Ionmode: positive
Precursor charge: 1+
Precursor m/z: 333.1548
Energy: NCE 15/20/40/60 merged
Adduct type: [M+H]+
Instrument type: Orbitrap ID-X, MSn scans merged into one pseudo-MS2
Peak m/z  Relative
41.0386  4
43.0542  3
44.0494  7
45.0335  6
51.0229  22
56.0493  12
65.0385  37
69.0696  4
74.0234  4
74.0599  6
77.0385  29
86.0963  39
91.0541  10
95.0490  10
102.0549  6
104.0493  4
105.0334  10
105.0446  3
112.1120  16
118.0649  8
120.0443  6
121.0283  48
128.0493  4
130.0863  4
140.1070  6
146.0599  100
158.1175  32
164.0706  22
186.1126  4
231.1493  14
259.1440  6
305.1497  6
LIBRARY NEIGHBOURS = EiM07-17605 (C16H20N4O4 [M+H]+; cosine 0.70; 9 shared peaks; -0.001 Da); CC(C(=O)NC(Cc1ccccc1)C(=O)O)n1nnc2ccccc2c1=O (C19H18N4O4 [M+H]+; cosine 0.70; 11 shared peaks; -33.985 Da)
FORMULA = C16H20N4O4
FRAGMENTS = 121.0283 C7H5O2+; 86.0963 C5H12N+; 65.0385 C5H5+
SMILES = C(=O)(O)C(CC(C)C)NC(=O)C(C)n1nnc2ccccc2c1=O
